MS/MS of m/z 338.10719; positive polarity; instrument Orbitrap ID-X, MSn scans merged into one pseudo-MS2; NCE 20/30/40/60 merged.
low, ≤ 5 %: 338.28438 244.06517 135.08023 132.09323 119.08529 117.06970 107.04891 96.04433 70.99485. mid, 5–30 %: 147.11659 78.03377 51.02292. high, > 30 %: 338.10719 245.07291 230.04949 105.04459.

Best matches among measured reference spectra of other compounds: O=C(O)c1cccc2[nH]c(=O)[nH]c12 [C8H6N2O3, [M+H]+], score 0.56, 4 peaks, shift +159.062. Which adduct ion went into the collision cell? [M+H]+. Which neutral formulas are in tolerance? C18H21Cl2NO (-0.3 ppm), C17H15N5OS (+0.5 ppm), C13H20FNO6S (+1.1 ppm), C14H13F2N5O3 (+3.8 ppm); 35 CHNOPSFCl formulas within 5 ppm. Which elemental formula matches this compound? C17H15N5OS. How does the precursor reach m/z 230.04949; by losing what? C7H8O. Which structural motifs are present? benzene ring, pyridine. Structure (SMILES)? CCC(Oc1ccccc1)c1nn2c(-c3cccnc3)nnc2s1.
